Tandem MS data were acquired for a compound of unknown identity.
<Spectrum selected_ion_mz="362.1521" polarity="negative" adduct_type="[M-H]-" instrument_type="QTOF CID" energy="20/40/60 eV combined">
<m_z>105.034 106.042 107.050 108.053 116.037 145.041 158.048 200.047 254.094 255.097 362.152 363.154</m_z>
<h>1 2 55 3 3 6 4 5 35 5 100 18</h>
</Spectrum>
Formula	C21H21N3O3
Smiles	Cc1ccc(OC2CCN(C(=O)c3n[nH]c4ccccc4c3=O)CC2)cc1
